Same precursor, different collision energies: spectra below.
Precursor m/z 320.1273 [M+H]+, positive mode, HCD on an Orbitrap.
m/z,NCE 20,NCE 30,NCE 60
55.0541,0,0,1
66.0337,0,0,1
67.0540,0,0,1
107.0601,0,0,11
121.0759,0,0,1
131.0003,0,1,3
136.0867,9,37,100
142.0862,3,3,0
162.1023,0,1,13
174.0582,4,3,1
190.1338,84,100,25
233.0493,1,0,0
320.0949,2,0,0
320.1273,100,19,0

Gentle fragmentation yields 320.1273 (C15H19ClN5O+) as the main ion, while stronger fragmentation makes 136.0867 (C7H10N3+) the main ion.
- What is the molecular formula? C15H18ClN5O
- Which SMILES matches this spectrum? n1c(N2CCC(Oc3ncc(Cl)cn3)CC2)cc(C)nc1C
